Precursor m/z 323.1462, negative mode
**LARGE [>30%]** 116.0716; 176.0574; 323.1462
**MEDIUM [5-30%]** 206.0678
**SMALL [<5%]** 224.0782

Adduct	[M-H]-
Formula	C13H20N6O4
Fragments	206.0678 C8H8N5O2-, 176.0574 C7H6N5O-, 116.0716 C5H10NO2-
Class	Organic acids and derivatives > Carboxylic acids and derivatives > Amino acids, peptides, and analogues
Smiles	CC(C)C(N)C(=O)OCCOCn1cnc2c(=O)nc(N)[nH]c21
Name	Valacyclovir
Instrument	Orbitrap ID-X
Collision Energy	NCE 20%
